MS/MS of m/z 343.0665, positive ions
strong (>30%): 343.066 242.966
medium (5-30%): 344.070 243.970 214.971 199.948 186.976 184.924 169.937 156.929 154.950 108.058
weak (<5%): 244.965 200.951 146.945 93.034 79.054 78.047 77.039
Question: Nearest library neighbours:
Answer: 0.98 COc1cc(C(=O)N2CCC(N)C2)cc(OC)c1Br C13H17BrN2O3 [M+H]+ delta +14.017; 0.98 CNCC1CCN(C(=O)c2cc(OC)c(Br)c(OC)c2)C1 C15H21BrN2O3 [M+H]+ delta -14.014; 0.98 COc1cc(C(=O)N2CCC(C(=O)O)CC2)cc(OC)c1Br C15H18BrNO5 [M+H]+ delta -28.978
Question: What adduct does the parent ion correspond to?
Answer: [M+H]+
Question: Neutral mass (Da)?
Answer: 342.0579
Question: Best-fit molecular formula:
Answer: C14H19BrN2O3
Question: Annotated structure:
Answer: COc1cc(C(=O)N(C)C2CCNC2)cc(OC)c1Br
Question: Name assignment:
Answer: 4-bromo-3,5-dimethoxy-N-methyl-N-(pyrrolidin-3-yl)benzamide
Question: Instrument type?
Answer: Bruker timsTOF Pro 2
Question: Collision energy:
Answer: stepped 20/40/60 eV
Question: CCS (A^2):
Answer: 178.9
